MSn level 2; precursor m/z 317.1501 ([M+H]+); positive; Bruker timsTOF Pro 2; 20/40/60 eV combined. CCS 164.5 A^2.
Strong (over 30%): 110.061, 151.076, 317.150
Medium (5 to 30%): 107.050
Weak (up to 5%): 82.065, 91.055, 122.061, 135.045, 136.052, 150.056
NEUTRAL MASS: 316.1423
PRECURSOR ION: C17H21N2O4+
FRAGMENTS: 151.076 C9H11O2+; 110.061 C6H8NO+; 107.050 C7H7O+
DIAGNOSTIC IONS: 107.050 = hydroxybenzyl, 91.055 = benzyl/tropylium
FORMULA: C17H20N2O4
RDBE: 9
GROUPS: amide, methoxy, benzene ring, pyridine
SMILES: COc1ccc(CNC(=O)COc2ccc(C)nc2)cc1OC
